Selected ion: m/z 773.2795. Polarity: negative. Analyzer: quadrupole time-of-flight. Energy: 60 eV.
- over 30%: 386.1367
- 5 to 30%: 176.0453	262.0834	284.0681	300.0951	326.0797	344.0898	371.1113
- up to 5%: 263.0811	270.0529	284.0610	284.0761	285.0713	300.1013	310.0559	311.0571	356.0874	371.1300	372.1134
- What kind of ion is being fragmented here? [2M-H]-
- Empirical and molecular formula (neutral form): C19H21N3O6
- RDBE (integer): 11
- Key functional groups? ester; phenol; methoxy; benzene ring; pyrimidine
- SMILES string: COc1cc(C2C(C(=O)OC(C)C)=C(C)Nc3[nH]c(=O)[nH]c(=O)c32)ccc1O
